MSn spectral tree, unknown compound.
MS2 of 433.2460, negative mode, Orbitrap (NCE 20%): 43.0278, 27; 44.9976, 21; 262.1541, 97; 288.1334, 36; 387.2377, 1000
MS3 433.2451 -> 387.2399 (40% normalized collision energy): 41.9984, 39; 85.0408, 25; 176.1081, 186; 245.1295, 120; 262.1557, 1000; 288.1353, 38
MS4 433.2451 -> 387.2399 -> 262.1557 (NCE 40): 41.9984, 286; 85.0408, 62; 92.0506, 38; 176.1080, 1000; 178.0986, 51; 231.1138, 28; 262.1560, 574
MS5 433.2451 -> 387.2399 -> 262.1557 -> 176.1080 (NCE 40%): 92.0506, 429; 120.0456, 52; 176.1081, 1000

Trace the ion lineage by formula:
C22H33N4O5- -(CH2O2)-> C21H31N4O3- -(C7H11NO)-> C14H20N3O2- -(C3H6N2O)-> C11H14NO-
{"adduct": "[M+HCOO]-", "formula": "C21H32N4O3", "smiles": "CC(C)(C)C(=O)Nc1ccc(C(=O)NCCNC(=O)NC2CCCCC2)cc1"}
